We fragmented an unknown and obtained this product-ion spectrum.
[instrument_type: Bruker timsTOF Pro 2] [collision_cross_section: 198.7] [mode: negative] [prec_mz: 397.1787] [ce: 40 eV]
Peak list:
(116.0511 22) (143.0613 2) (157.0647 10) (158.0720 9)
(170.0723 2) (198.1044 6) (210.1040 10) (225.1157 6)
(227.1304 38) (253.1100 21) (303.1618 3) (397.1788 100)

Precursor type [M-H]-; M(neutral) = 397.1787 + 1.0073 = 398.1860 Da.
We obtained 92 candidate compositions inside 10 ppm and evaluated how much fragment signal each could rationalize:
C15H24ClFN10 +0.5 ppm, 100%
C23H22N6O +1.2 ppm, 100%
C19H27FN2O6 +1.7 ppm, 100%
C20H23FN6O2 -1.7 ppm, 100%
C21H27N4O2P -3.0 ppm, 100%
Parsimony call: C23H22N6O (+1.2 ppm, RDBE 16) beats C15H24ClFN10, which covers the fragments equally but needs more heteroatom kinds.
Here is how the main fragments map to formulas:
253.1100 C14H13N4O-, loss of C9H8N2
227.1304 C13H15N4-, loss of C10H6N2O
225.1157 C13H13N4-, loss of C10H8N2O
210.1040 C13H12N3-, loss of C10H9N3O
158.0720 C9H8N3-, loss of C14H13N3O
Putative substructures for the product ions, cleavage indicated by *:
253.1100 *C(=O)N1CCCC(c2n[nH]c(-c3ccccc3)n2)C1
227.1304 *N1CCCC(c2n[nH]c(-c3ccccc3)n2)C1
225.1157 *N1CCCC(c2n[nH]c(-c3ccccc3)n2)C1
210.1040 *CCCC(C*)c1n[nH]c(-c2ccccc2)n1
Match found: C23H22N6O / O=C(c1ccnn1-c1ccccc1)N1CCCC(c2n[nH]c(-c3ccccc3)n2)C1
